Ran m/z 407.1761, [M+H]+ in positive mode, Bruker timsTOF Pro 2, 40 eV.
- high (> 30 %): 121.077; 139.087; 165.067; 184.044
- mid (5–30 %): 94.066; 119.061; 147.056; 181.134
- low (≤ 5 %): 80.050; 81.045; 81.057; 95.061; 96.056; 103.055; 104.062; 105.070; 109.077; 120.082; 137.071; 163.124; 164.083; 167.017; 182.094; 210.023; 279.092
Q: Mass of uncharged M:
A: 406.1675
Q: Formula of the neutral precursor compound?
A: C19H26N4O4S
Q: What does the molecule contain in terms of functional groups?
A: amide; sulfonamide; benzene ring; pyrazole
Q: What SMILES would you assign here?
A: CC(NC(=O)C1CCOC1c1ccnn1C(C)C)c1cccc(S(N)(=O)=O)c1
